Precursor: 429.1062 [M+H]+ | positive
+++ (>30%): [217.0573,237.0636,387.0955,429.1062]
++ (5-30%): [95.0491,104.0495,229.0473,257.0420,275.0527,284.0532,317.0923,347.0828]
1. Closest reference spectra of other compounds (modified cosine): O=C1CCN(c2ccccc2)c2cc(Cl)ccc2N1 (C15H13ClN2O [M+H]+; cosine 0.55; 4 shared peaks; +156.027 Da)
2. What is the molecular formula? C22H15F3N2O4
3. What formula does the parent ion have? C22H16F3N2O4+
4. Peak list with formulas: 387.0955 C20H14F3N2O3+, 347.0828 C20H12FN2O3+, 317.0923 C19H13N2O3+, 257.0420 C12H8F3O3+, 229.0473 C11H8F3O2+
5. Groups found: ester; benzene ring; pyrazole; trifluoromethyl
6. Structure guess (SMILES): CC(=O)Oc1ccc2c(=O)c(-c3cnn(-c4ccccc4)c3)c(C(F)(F)F)oc2c1C
7. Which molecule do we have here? 8-methyl-4-oxo-3-(1-phenyl-1H-pyrazol-4-yl)-2-(trifluoromethyl)-4H-chromen-7-yl acetate
8. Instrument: Orbitrap ID-X
9. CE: NCE 20/45/60 merged
